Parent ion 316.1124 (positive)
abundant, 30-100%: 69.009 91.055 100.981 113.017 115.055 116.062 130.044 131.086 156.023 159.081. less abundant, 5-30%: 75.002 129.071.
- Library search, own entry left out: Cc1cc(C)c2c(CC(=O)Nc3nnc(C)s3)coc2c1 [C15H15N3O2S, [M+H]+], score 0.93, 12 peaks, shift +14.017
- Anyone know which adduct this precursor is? [M+H]+
- Which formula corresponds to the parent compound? C16H17N3O2S
- Compound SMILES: CCc1nnc(NC(=O)Cc2coc3c(C)c(C)ccc23)s1
- Which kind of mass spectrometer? Bruker timsTOF Pro 2
- CE: 60 eV
- Collision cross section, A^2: 178.2
